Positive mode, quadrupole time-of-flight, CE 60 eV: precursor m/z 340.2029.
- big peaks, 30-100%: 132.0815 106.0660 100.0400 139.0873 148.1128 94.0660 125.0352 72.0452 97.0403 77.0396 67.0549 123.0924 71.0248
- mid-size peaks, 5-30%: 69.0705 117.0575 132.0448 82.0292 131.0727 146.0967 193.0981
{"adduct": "[M+H]+", "formula": "C20H25N3O2", "smiles": "CC1(C)CN(C(=O)CCc2nnc(C3CCCC3)o2)c2ccccc21"}
